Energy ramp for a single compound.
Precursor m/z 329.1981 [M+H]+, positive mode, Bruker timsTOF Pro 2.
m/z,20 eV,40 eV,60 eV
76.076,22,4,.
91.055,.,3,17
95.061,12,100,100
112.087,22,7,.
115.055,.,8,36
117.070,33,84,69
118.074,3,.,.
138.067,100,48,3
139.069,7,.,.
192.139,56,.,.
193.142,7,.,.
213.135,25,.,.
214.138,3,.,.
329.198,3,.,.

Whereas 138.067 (C6H8N3O+) is the most intense fragment under gentle conditions, 95.061 (C5H7N2+) prevails under harsh ones.
What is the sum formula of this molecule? C18H24N4O2. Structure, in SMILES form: Cn1ccnc1CNC(=O)N(CCCO)C1CCc2ccccc21.
